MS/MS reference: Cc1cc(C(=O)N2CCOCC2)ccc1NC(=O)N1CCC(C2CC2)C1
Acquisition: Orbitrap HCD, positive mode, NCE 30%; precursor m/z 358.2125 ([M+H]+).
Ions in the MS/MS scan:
(160.0390, 1.00) C9H6NO2+; (247.1074, 0.75) C13H15N2O3+; (271.1438, 0.36) C16H19N2O2+; (112.1119, 0.32) C7H14N+; (358.2115, 0.17) C20H28N3O3+;
(114.0548, 0.08) C5H8NO2+; (95.0853, 0.05) C7H11+; (180.0934, 0.05); (110.0962, 0.03) C7H12N+; (138.0910, 0.02) C8H12NO+;
(135.0439, 0.02); (70.0286, 0.02) C3H4NO+
